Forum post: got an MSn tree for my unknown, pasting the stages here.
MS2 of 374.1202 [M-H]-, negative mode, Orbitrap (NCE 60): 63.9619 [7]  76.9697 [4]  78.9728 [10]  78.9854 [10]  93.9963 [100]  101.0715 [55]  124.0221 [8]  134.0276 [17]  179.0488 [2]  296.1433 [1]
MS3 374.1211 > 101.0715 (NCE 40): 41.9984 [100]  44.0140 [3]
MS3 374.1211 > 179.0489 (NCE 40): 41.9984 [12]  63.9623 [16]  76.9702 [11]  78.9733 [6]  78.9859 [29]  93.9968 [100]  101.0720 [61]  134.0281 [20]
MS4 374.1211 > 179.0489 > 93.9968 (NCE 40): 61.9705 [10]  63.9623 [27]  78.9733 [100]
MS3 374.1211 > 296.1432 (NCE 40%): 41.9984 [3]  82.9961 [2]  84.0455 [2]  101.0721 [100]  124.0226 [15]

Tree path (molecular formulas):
C15H24N3O4S2- -(C11H15NO3S2)-> C4H9N2O-
C15H24N3O4S2- -(C10H13NOS)-> C5H11N2O3S- -(C4H7NO)-> CH4NO2S-
C15H24N3O4S2- -(CH2O2S)-> C14H22N3O2S-
Which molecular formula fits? C15H25N3O4S2. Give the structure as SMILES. CC(C)(NS(C)(=O)=O)C(=O)NCC(c1cccs1)N1CCOCC1.
